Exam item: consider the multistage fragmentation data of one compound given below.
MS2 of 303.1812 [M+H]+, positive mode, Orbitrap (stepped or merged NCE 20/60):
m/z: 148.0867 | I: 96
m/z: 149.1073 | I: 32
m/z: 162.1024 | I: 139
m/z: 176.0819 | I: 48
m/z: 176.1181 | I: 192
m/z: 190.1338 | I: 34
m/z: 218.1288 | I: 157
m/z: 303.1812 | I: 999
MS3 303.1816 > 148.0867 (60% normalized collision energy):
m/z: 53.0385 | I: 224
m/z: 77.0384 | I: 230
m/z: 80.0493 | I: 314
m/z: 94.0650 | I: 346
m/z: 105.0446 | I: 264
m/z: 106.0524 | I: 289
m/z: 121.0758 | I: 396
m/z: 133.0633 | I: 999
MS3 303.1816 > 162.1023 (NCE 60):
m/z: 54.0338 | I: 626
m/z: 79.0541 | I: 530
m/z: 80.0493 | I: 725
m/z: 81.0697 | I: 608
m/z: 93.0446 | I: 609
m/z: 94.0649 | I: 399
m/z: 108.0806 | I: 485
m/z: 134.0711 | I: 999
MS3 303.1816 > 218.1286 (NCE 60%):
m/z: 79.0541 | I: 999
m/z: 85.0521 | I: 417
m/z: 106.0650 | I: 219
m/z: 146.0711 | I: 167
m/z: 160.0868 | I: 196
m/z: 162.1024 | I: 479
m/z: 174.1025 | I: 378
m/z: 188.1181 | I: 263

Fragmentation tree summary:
C16H23N4O2+ -(C8H13NO2)-> C8H10N3+
C16H23N4O2+ -(C7H11NO2)-> C9H12N3+
C16H23N4O2+ -(C4H7NO)-> C12H16N3O+
Question: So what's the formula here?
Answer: C16H22N4O2
Question: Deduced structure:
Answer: O=C(NC1CC1)C1CN(c2ncnc3c2CCCC3)CCO1
Question: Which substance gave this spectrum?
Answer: N-cyclopropyl-4-(5,6,7,8-tetrahydroquinazolin-4-yl)morpholine-2-carboxamide
